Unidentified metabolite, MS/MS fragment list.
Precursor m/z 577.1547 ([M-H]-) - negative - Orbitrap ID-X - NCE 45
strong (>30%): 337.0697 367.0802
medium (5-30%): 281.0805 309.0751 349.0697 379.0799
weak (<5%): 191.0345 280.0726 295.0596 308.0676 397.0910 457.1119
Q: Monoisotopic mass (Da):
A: 578.1636
Q: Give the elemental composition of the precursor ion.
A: C27H29O14-
Q: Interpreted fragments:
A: 367.0802 C20H15O7-; 337.0697 C19H13O6-; 309.0751 C18H13O5-
Q: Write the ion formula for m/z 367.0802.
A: C20H15O7-
Q: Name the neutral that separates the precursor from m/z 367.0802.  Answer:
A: C7H14O7
Q: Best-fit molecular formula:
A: C27H30O14
Q: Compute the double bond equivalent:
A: 13
Q: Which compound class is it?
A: Phenylpropanoids and polyketides > Flavonoids > Flavonoid glycosides
Q: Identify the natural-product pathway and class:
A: Shikimates and Phenylpropanoids > Flavonoids
Q: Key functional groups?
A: phenol, alcohol, benzene ring
Q: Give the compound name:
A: chrisin-6,8-C-glycoside
Q: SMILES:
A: O=c1cc(-c2ccccc2)oc2c(C3OC(CO)C(O)C(O)C3O)c(O)c(C3OC(CO)C(O)C(O)C3O)c(O)c12
Q: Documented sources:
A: Passiflora quadrangularis, Lychnophora ericoides
